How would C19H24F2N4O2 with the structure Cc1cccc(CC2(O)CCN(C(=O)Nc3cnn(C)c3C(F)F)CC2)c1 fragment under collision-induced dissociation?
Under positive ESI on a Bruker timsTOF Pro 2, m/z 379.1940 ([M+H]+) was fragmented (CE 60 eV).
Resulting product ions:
mz	int (%)	assignment
77.039	8
105.071	37
115.055	7	C9H7+
127.055	10	C10H7+
128.063	64
129.070	32	C10H9+
130.078	12	C5H9FN3+
131.086	9	C10H11+
141.071	24
142.078	28
143.086	58
154.042	100	C6H5FN3O+
154.079	12
155.085	8	C12H11+
156.094	25
169.102	7
